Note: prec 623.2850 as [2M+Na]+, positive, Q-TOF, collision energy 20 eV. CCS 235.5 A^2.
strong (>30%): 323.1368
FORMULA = C17H20N2O3
PRECURSOR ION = C34H40N4NaO6+
FRAGMENTS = 323.1368 C17H20N2NaO3+
